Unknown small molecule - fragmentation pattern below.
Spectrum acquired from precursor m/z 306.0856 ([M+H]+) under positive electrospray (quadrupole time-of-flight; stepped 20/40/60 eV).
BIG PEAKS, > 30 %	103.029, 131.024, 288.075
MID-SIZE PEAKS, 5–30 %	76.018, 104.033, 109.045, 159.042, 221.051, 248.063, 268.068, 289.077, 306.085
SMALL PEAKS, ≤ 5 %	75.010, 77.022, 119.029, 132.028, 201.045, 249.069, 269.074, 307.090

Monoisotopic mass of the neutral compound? 305.0776
Identify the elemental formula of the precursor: C15H11F3N3O+
Which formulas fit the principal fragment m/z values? 288.075 C15H9F3N3+, 131.024 C7H3N2O+, 103.029 C6H3N2+
Assignment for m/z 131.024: C7H3N2O+
Observed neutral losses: H2O (water) to 288.075
Give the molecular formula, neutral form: C15H10F3N3O
How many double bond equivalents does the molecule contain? 11
What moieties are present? amide; nitrile; benzene ring; pyridine; trifluoromethyl
Please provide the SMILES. Cc1c(NC(=O)c2ccc(C#N)cn2)cccc1C(F)(F)F
